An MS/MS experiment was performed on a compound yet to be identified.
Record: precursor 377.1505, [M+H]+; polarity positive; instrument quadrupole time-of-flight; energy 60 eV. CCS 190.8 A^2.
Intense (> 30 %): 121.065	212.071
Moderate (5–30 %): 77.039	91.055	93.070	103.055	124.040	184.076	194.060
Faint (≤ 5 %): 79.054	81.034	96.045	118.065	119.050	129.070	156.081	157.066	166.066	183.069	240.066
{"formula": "C22H20N2O4", "smiles": "O=C(NC1CCCc2occc21)c1occc1CN1C(=O)Cc2ccccc21"}
